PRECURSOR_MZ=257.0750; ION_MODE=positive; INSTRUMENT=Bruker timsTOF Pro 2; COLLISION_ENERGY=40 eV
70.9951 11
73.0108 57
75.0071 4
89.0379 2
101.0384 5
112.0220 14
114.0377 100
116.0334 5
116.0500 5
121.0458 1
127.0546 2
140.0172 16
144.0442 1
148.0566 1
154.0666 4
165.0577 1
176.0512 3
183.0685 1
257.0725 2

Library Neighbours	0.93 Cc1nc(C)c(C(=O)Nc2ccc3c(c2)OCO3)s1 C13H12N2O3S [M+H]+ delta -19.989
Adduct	[M+H]+
Neutral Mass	256.0670
Formula	C14H12N2OS
Fragments	140.0172 C6H6NOS+; 116.0500 C8H6N+; 114.0377 C5H8NS+; 112.0220 C5H6NS+; 101.0384 C8H5+
Smiles	c1(C)nc(C)sc1C(=O)Nc1cccc(C#C)c1
